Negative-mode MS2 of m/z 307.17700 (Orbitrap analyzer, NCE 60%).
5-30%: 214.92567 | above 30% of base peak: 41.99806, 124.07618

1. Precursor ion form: [M-H]-
2. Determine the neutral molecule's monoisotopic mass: 308.1848
3. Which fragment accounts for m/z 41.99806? CNO-
4. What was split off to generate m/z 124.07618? C8H13N3O2
5. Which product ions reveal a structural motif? 41.99806 = cyanate
6. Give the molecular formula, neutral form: C15H24N4O3
7. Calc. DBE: 6
8. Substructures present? urea; pyrimidine
9. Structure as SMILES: CC(C)(C)n1cc(CNC(=O)NCC2CCC2)c(=O)[nH]c1=O
